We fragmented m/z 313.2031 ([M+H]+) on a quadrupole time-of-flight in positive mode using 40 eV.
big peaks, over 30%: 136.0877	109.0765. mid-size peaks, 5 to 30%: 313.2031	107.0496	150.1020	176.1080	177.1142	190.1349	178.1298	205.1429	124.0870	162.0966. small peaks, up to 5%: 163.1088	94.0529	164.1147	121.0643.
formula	C18H24N4O
smiles	CCc1cc(N2CCC(NCc3cccc(O)c3)CC2)ncn1
name	3-({[1-(6-ethylpyrimidin-4-yl)piperidin-4-yl]amino}methyl)phenol
